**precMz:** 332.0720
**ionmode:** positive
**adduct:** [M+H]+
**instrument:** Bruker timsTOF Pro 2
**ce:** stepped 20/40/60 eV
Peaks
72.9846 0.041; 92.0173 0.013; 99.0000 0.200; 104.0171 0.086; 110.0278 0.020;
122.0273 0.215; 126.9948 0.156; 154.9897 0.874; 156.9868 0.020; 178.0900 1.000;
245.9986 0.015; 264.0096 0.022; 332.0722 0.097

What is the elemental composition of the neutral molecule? C14H18ClNO4S. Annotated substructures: amide; phenol; benzene ring; aryl chloride. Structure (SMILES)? O=S1(=O)CCN(C(=O)c2cc(Cl)ccc2O)CCC1(C)C.
